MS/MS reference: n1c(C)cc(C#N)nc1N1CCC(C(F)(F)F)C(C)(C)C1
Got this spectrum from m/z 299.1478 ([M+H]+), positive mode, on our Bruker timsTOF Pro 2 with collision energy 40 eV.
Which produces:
147.067; 999 "C7H7N4+" | 259.136; 494 "C14H16FN4+" | 135.067; 337 "C6H7N4+" | 299.148; 273 "C14H18F3N4+" | 239.130; 179 "C14H15N4+" |
125.077; 178 "C8H10F+" | 103.036; 159 "C5H5F2+" | 97.045; 149 "C6H6F+" | 105.070; 120 | 244.112; 110 "C13H13FN4+" |
161.083; 93 "C8H9N4+" | 123.061; 76 | 79.055; 76 "C6H7+" | 203.073; 73 "C10H8FN4+" | 117.051; 63 "C6H7F2+" |
197.083; 61
Collision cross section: 168.1
